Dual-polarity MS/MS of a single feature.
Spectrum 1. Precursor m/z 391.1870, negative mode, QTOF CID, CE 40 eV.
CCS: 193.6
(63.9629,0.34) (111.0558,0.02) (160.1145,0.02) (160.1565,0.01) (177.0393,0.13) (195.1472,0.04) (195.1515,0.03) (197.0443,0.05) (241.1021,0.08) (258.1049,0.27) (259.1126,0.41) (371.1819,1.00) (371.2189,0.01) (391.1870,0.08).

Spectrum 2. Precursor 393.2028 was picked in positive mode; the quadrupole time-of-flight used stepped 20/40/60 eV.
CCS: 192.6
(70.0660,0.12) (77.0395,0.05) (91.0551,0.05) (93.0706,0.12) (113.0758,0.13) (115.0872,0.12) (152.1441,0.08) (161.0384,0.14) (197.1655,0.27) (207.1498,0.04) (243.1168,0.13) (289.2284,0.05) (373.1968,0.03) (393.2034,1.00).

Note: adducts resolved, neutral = 392.1943 from 391.1870 as [M-H]-; 392.1955 from 393.2028 as [M+H]+.
FORMULA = C18H30F2N2O3S
FRAGMENTS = from the [M-H]- precursor, 371.1819 C18H28FN2O3S-; 259.1126 C11H19N2O3S-; 258.1049 C11H18N2O3S-; 177.0393 C7H10FO2S-; 63.9629 O2S-
SMILES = O=C1C(NS(=O)(=O)CC2CCCCC2(F)F)CCCN1C1CCCCC1
